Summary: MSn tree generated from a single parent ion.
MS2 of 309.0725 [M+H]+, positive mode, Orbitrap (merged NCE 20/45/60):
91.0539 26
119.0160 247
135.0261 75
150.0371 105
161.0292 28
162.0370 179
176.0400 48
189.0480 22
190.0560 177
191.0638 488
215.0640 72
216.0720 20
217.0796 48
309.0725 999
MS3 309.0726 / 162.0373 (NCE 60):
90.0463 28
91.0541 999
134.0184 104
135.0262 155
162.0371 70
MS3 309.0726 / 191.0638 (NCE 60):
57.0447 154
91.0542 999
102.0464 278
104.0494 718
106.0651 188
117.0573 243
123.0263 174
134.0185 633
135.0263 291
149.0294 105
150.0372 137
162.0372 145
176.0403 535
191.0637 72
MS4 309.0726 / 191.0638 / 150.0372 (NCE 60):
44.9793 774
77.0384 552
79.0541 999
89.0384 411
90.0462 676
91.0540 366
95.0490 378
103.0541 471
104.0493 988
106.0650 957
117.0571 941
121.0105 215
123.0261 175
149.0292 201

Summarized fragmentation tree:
C14H17N2O2S2+, minus C5H9NO2S gives C9H8NS+
C14H17N2O2S2+, minus C4H6O2S gives C10H11N2S+, minus C2H3N gives C8H8NS+
Molecular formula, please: C14H16N2O2S2. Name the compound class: Organonitrogen compounds / Amines. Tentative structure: CN(c1nc(-c2ccccc2)cs1)C1CCS(=O)(=O)C1.
